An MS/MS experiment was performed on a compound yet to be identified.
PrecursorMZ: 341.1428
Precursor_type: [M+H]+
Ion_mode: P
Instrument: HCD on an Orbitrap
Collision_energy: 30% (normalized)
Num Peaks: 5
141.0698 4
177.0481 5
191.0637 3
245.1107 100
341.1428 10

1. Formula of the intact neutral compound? C18H20N4OS
2. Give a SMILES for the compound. Cc1ccc2nc(N3CCC(COc4cnccn4)CC3)sc2c1
3. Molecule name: 6-methyl-2-{4-[(pyrazin-2-yloxy)methyl]piperidin-1-yl}-1,3-benzothiazole
